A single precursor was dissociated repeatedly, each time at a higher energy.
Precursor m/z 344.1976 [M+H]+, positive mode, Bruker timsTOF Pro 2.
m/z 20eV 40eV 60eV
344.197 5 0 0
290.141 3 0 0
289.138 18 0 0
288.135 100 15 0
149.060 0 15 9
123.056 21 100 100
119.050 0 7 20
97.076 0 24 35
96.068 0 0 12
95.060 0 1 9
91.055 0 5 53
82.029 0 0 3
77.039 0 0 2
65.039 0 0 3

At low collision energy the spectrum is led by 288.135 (C15H18N3O3+); at high energy, 123.056 (C6H7N2O+) takes over.
- Which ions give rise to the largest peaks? 288.135 C15H18N3O3+, 149.060 C9H9O2+, 123.056 C6H7N2O+, 119.050 C8H7O+, 97.076 C5H9N2+, 96.068 C5H8N2+, 91.055 C7H7+
- What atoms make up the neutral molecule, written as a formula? C19H25N3O3
- Proposed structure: Cc1nn(C(C)(C)C)c(C)c1C(=O)NCCc1ccc2c(c1)OCO2
